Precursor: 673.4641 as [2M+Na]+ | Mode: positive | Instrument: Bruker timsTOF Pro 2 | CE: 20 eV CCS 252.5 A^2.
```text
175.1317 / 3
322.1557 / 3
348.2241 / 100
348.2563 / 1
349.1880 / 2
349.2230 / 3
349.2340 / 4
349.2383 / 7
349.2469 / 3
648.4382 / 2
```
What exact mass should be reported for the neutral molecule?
325.2365
Determine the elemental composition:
C17H31N3O3
Proposed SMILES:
CNCC1CCCN(C(=O)C2CCC(CN3CCOCC3)O2)C1
